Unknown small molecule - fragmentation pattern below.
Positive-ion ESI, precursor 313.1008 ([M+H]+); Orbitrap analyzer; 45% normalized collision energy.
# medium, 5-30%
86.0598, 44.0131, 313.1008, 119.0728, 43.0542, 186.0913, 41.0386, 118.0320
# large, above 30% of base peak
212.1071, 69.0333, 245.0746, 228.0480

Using [M+H]+, the arithmetic 313.1008 - 1.0073 gives 312.0935 Da for M.
Considering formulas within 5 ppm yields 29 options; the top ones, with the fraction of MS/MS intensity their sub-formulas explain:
C9H18ClFN6OS 0.0 ppm, 100%
C8H18FN6O2PS +0.5 ppm, 100%
C17H16N2O2S +0.9 ppm, 100%
C9H20N4O4S2 +3.0 ppm, 95%
Fragment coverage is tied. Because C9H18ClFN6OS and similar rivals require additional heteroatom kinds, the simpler C17H16N2O2S is chosen (+0.9 ppm; RDBE 11).
So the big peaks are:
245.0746 C13H13N2OS+, loss of C4H4O
228.0480 C13H10NOS+, loss of C4H7NO
212.1071 C14H14NO+, loss of C3H3NOS
86.0598 C4H8NO+, loss of C13H9NOS
69.0333 C4H5O+, loss of C13H12N2OS
Q: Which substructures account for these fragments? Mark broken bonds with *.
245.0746 *NC(=S)N(*)c1ccc(Oc2ccccc2)cc1
228.0480 *C(=S)N(*)c1ccc(Oc2ccccc2)cc1
212.1071 *C(C)N(*)c1ccc(Oc2ccccc2)cc1
86.0598 *NC(=O)CC(*)C
Spectrum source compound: CC1CC(=O)NC(=S)N1c1ccc(Oc2ccccc2)cc1, C17H16N2O2S.
